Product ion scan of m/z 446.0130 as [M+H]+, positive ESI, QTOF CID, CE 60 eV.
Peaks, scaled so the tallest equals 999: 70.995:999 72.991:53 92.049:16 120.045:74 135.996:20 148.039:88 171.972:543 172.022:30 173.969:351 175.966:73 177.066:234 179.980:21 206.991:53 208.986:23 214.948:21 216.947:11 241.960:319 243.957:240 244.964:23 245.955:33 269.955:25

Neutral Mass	445.0055
Precursor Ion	C20H14Cl2N3O3S+
Formula	C20H13Cl2N3O3S
Rdbe	15
Smiles	CN1C(=O)c2ccc(NC(=O)Cc3csc(-c4c(Cl)cccc4Cl)n3)cc2C1=O
